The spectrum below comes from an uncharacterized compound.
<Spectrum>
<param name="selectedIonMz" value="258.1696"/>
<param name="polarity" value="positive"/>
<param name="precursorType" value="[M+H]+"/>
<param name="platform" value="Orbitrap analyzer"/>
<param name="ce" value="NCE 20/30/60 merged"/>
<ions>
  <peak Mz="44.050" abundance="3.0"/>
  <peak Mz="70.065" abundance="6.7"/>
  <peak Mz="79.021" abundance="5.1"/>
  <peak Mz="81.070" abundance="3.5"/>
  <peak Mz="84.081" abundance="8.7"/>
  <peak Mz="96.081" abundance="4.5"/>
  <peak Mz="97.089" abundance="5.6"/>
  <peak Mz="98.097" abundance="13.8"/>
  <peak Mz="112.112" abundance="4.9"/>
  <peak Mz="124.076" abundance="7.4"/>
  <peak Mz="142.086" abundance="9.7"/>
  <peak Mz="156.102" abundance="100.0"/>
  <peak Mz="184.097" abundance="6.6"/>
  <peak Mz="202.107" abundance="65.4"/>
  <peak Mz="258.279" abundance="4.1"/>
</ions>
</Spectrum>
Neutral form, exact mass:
257.1627
What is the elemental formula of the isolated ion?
C13H24NO4+
Main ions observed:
202.107 C9H16NO4+; 156.102 C8H14NO2+; 142.086 C7H12NO2+; 98.097 C6H12N+; 84.081 C5H10N+
Identify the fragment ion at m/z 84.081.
C5H10N+
Determine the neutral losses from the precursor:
C4H8 (butene) to 202.107
Is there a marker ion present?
84.081 = tetrahydropyridinium (piperidine type)
Candidate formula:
C13H23NO4
Calc. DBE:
3
Which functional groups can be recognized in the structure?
ester; methoxy; carbamate; piperidine
SMILES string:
COC(=O)C1(C)CCCN(C(=O)OC(C)(C)C)C1
